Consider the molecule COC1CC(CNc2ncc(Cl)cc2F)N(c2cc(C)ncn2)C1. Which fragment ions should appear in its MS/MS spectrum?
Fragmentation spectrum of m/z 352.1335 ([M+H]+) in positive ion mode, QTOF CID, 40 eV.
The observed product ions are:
93.0450 79
97.0650 140
122.0718 69
134.0717 882
165.0905 105
174.1030 999
206.1291 871
211.0435 127
Collision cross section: 178.0
